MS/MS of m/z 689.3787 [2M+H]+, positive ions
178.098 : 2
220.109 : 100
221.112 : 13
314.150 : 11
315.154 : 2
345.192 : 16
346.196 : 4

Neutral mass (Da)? 344.1848. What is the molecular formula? C18H24N4O3. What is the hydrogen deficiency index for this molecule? 9. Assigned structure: CCN(Cc1ccoc1)C(=O)C1CCC(=O)N(C)C1c1cnn(C)c1. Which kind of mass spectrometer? Bruker timsTOF Pro 2. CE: 40 eV. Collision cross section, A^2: 271.9.
